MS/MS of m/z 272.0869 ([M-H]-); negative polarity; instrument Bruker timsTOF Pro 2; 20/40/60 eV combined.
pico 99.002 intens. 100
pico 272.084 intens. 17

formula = C14H15N3OS
smiles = O=C(Nc1nccs1)NC1CCCc2ccccc21
name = 1-(1,2,3,4-tetrahydronaphthalen-1-yl)-3-(1,3-thiazol-2-yl)urea
